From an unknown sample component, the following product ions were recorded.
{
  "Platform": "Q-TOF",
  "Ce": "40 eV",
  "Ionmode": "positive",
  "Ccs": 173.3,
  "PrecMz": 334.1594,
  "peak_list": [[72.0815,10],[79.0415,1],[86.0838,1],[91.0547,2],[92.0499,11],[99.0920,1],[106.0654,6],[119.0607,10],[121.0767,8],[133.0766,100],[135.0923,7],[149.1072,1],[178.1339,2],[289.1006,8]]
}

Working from [M+H]+: M = 334.1594 - 1.0073 = 333.1521 Da.
The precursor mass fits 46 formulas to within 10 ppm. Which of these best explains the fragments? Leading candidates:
C10H23N9S2 +1.0 ppm, 100%
C15H17F2N7 +2.3 ppm, 100%
C17H23N3O2S +3.1 ppm, 100%
Fragment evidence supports C17H23N3O2S and C10H23N9S2 equally; accepted formula C17H23N3O2S at +3.1 ppm with RDBE 8.
Fragments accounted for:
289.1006 C15H17N2O2S+, loss of dimethylamine or ethylamine (C2H7N)
135.0923 C8H11N2+, loss of C9H13NO2S
133.0766 C8H9N2+, loss of C9H15NO2S
121.0767 C7H9N2+, loss of C10H15NO2S
119.0607 C7H7N2+, loss of C10H17NO2S
92.0499 C6H6N+, loss of C11H18N2O2S
72.0815 C4H10N+, loss of C13H14N2O2S
Substructures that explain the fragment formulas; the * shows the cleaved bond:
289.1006 *CCN(Cc1ccccn1)S(=O)(=O)c1ccc(C)cc1
135.0923 *CCN(*)Cc1ccccn1
133.0766 *CCN(*)Cc1ccccn1
121.0767 *CN(*)Cc1ccccn1
Formula C17H23N3O2S - structure c1cc(S(=O)(=O)N(CCN(C)C)Cc2ccccn2)ccc1C.
